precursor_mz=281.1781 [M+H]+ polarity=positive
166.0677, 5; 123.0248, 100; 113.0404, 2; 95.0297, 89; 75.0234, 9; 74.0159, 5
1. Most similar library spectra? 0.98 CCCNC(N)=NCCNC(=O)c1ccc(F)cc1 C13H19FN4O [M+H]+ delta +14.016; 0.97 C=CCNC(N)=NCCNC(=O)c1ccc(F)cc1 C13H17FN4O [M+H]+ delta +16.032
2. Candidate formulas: C16H25ClN2 (+0.7 ppm), C14H21FN4O (+3.2 ppm), C14H24N4S (-4.8 ppm); 14 CHNOPSFCl formulas within 10 ppm
3. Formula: C14H21FN4O
4. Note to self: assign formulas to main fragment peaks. 166.0677 C9H9FNO+, 123.0248 C7H4FO+, 95.0297 C6H4F+, 75.0234 C6H3+
5. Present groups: amide, guanidine, benzene ring, aryl fluoride
6. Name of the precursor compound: N-[2-({amino[(2-methylpropyl)amino]methylidene}amino)ethyl]-4-fluorobenzamide
7. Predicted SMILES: O=C(NCCN=C(N)NCC(C)C)c1ccc(F)cc1
8. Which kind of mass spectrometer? Bruker timsTOF Pro 2
9. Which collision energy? 60 eV
